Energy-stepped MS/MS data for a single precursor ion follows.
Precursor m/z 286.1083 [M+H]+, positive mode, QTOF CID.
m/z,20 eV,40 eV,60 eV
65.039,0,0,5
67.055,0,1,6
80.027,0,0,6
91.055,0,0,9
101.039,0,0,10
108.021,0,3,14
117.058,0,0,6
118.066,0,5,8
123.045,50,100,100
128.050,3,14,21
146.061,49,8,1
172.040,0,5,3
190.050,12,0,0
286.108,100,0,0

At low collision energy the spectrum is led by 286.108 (C16H16NO4+); at high energy, 123.045 (C7H7O2+) takes over.
Which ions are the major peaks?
190.050 C10H8NO3+; 146.061 C9H8NO+; 128.050 C9H6N+; 123.045 C7H7O2+; 108.021 C6H4O2+
What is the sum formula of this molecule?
C16H15NO4
Structure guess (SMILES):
CCc1ccc(C(=O)N2CCc3cc(C(=O)O)ccc32)o1
